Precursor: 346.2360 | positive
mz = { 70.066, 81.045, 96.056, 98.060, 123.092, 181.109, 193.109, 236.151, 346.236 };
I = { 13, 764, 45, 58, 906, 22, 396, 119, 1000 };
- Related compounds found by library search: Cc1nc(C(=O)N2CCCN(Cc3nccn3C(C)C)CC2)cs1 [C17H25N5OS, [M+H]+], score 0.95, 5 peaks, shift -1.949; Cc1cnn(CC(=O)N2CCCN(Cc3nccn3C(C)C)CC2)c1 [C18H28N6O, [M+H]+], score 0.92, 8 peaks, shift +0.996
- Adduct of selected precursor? [M+H]+
- Formulas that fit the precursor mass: C17H27N7O (+2.9 ppm), C21H31NO3 (-4.8 ppm), C22H29F2N (+5.6 ppm), C14H31N7OS (-6.8 ppm), C19H36ClNS (+8.8 ppm); 16 CHNOPSFCl formulas within 10 ppm
- Which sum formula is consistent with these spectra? C17H27N7O
- Major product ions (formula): 236.151 C11H18N5O+, 193.109 C9H13N4O+, 123.092 C7H11N2+, 98.060 C5H8NO+, 96.056 C4H6N3+, 81.045 C4H5N2+
- Structure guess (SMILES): CC(C(=O)N1CCCN(Cc2nccn2C(C)C)CC1)n1cncn1
- Which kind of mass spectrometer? Bruker timsTOF Pro 2
- Collision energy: stepped 20/40/60 eV
- Collision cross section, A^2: 176.9
